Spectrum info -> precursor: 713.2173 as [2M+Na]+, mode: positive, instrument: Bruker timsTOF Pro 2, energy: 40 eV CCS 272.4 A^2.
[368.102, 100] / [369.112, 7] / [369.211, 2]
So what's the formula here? C19H20ClNO3. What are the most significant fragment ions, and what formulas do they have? 368.102 C19H20ClNNaO3+.
